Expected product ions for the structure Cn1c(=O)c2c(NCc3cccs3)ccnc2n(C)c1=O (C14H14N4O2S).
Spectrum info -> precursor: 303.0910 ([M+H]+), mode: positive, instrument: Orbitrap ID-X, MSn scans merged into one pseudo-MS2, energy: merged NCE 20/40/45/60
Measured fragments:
#M/Z	rel. int.
44.9793	15
53.0385	29
68.9792	3
97.0103	100
123.0551	3
150.0660	4
207.0875	8
303.0910	82
